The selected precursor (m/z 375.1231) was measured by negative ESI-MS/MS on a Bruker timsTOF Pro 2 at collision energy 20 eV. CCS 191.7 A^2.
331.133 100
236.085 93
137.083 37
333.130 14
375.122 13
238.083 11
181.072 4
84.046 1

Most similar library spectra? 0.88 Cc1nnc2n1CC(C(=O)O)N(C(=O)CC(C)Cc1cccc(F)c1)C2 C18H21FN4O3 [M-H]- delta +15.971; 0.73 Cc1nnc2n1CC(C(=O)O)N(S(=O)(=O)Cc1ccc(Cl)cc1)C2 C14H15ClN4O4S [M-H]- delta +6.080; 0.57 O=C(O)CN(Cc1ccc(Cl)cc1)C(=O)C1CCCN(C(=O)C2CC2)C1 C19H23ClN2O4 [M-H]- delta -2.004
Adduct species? [M-H]-
Formula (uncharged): C18H21ClN4O3
What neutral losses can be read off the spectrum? CO2 (carbon dioxide) to 331.133
Structural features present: carboxylic acid, amide, benzene ring, aryl chloride
Annotated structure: c1cc(CC(C)CC(=O)N2Cc3nnc(C)n3CC2C(=O)O)ccc1Cl
